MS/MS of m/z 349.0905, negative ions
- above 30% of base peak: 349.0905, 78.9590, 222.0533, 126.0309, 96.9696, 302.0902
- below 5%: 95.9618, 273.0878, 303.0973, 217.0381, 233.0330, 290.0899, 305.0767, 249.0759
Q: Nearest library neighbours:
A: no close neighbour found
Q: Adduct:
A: [M-H]-
Q: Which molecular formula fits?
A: C11H19N4O7P
Q: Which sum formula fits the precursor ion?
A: C11H18N4O7P-
Q: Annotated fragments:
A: 302.0902 C11H17N3O5P-, 222.0533 C7H13NO5P-, 126.0309 C4H4N3O2-, 96.9696 H2O4P-, 95.9618 HO4P-, 78.9590 O3P-
Q: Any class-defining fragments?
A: 96.9696 = dihydrogen phosphate, 78.9590 = metaphosphate
Q: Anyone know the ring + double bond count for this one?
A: 5
Q: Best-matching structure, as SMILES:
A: Cc1ncc([N+](=O)[O-])n1CC(CN1CCOCC1)OP(=O)(O)O
Q: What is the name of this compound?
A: Dextrorotation nimorazole phosphate ester
Q: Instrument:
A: Orbitrap ID-X
Q: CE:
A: NCE 20%
